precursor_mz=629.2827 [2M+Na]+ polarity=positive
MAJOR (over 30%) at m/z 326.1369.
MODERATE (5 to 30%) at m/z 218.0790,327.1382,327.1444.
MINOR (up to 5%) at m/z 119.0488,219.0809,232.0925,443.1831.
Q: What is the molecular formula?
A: C17H21NO4
Q: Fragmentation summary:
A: 326.1369 C17H21NNaO4+; 232.0925 C11H15NNaO3+; 218.0790 C10H13NNaO3+
Q: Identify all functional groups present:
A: carboxylic acid, amide, benzene ring
Q: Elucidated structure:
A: c1ccc(OCC(C)(NC(=O)C2CC2C2CC2)C(=O)O)cc1
Q: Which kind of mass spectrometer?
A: Bruker timsTOF Pro 2
Q: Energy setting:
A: 20/40/60 eV combined
Q: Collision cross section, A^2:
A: 244.7
